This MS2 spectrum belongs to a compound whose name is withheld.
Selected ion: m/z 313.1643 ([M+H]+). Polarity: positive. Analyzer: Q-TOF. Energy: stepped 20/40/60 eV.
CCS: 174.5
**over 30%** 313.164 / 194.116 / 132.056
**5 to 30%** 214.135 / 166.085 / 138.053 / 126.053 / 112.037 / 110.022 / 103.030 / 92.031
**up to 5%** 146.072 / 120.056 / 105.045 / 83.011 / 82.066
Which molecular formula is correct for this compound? C15H19F3N4. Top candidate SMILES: C1CC(CCNc2ccc(C#N)cn2)CCN1CC(F)(F)F.
